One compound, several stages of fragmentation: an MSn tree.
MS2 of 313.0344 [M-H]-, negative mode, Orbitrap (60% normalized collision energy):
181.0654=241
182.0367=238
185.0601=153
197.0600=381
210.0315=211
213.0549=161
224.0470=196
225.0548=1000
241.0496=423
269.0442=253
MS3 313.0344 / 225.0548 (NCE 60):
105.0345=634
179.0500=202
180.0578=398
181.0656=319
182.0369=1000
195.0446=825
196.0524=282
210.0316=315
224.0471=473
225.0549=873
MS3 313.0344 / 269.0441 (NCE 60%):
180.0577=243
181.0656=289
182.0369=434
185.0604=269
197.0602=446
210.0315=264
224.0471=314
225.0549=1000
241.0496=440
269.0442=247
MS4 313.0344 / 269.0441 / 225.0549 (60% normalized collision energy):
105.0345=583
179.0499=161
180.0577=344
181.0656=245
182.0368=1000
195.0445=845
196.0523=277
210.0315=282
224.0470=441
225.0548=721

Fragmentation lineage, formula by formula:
C16H9O7-, minus C2O4 gives C14H9O3-
C16H9O7-, minus CO2 gives C15H9O5-, minus CO2 gives C14H9O3-
{"formula": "C16H10O7", "class": "Anthracenecarboxylic acids and derivatives", "np_class": "Polyketides; Polycyclic aromatic polyketides", "smiles": "Cc1cc2c(c(O)c1C(=O)O)C(=O)c1c(O)cc(O)cc1C2=O", "name": "Endocrocin"}
